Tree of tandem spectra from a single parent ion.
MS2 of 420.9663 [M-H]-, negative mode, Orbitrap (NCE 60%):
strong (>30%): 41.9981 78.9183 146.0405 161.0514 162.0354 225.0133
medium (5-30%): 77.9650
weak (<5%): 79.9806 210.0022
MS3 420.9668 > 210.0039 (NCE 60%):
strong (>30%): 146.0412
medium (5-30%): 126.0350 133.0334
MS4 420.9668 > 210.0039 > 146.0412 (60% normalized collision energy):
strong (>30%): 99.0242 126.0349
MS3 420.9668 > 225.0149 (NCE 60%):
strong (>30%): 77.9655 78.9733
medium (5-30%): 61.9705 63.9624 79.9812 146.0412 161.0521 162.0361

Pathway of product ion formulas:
C17H11BrFN2O3S- -(C8H6BrNO)-> C9H5FNO2S- -(O2S)-> C9H5FN-
C17H11BrFN2O3S- -(C8H5BrO)-> C9H6FN2O2S-
FORMULA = C17H12BrFN2O3S
SMILES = O=C(Cc1ccc(Br)cc1)NS(=O)(=O)c1ccc(F)c2ncccc12
